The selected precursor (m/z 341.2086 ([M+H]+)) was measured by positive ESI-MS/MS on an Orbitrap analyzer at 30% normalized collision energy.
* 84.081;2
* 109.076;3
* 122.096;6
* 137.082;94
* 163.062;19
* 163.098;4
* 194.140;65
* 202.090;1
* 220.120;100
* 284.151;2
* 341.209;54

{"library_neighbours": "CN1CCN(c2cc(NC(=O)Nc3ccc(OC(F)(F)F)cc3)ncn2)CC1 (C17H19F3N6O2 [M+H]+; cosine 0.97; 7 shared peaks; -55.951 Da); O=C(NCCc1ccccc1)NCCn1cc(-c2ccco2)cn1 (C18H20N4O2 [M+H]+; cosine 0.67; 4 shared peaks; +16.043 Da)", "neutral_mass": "340.2012", "formula": "C18H24N6O", "groups": "tertiary amine, urea, benzene ring, piperazine, pyrimidine", "smiles": "N1(c2cc(NC(=O)Nc3ccccc3CC)ncn2)CCN(C)CC1"}
